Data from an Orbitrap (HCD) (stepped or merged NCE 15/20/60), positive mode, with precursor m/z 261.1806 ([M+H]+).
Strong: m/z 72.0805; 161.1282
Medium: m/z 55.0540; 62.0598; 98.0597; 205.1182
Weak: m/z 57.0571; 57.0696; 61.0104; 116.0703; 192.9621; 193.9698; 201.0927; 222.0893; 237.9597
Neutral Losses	C5H8O2 (C5H8O2 (Boc group as isobutene + CO2)) to 161.1282
Formula	C12H24N2O4
Smiles	CON(C)C(=O)C(NC(=O)OC(C)(C)C)C(C)C
